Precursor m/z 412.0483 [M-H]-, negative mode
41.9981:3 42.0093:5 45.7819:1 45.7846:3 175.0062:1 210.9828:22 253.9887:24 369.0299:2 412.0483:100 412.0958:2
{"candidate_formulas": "C18H13Cl2N7O (-0.7 ppm), C10H17Cl2N9O3S (+0.9 ppm), C20H12FNO8 (+2.1 ppm), C15H19Cl2F2N3O2S (+3.1 ppm), C14H14F3NO10 (-3.4 ppm); 114 CHNOPSFCl formulas within 5 ppm", "formula": "C18H13Cl2N7O", "fragments": "253.9887 C10H6Cl2N3O-; 210.9828 C9H5Cl2N2-", "smiles": "O=C(NC(c1ccccc1)c1nn[nH]n1)c1ccn(-c2ccc(Cl)cc2Cl)n1", "instrument": "Orbitrap ID-X", "collision_energy": "NCE 20"}
